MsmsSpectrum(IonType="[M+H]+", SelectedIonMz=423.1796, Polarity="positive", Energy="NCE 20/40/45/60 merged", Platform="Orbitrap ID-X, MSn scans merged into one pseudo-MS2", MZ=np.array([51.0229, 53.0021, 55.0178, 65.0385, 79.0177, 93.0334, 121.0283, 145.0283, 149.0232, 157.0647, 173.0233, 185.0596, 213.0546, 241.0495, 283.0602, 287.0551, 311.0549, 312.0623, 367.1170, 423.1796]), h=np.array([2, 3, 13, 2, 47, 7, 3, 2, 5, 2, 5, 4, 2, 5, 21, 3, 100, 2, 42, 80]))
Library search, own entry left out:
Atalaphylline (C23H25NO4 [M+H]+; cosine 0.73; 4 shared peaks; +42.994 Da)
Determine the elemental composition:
C25H26O6
What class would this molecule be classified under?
Phenylpropanoids and polyketides / Flavonoids
Inferred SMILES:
CC(C)=CCc1cc(-c2cc(=O)c3c(O)cc(O)c(CC=C(C)C)c3o2)cc(O)c1O
Name:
Epimedokoreanin B
